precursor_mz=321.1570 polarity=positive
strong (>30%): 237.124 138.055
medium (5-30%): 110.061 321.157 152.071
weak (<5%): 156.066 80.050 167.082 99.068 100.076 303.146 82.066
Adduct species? [M+H]+
Top-ranked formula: C15H20N4O4
What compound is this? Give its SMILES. CCCc1nc(C(=O)N2CCOC(C)C2c2nc(C)no2)co1
Which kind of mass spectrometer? Bruker timsTOF Pro 2
Which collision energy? 20/40/60 eV combined
